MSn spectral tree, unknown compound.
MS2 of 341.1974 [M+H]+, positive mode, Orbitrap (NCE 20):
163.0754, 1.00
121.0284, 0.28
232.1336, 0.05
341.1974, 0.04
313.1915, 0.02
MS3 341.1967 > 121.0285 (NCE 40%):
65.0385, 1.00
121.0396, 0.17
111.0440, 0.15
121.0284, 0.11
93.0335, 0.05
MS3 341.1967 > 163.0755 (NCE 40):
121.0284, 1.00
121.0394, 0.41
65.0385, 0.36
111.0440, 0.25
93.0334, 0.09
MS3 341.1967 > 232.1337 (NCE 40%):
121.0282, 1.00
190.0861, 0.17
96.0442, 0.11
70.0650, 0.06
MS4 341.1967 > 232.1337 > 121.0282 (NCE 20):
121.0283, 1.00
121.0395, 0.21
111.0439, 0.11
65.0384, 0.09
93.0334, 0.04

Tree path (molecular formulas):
C19H25N4O2+ -(C12H20N4)-> C7H5O2+
C19H25N4O2+ -(C9H14N4)-> C10H11O2+
C19H25N4O2+ -(C5H7N3)-> C14H18NO2+ -(C7H13N)-> C7H5O2+
Question: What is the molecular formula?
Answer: C19H24N4O2
Question: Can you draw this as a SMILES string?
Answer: C(C)(C)Oc1ccc(C(=O)N2CCC(n3cc(C4CC4)nn3)C2)cc1
